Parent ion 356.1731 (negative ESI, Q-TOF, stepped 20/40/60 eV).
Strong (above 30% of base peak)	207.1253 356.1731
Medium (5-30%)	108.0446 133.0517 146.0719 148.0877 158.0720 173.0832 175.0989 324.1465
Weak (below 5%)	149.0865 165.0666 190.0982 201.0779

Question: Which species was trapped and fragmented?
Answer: [M-H]-
Question: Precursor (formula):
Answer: C18H22N5O3-
Question: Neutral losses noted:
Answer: CH4O (methanol) to 324.1465
Question: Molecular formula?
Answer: C18H23N5O3
Question: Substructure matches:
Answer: amide, methoxy, pyridine, pyrrolidine
Question: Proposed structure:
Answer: COC1CC(c2nc(C3CC3)n[nH]2)N(C(=O)Cn2cccc(C)c2=O)C1
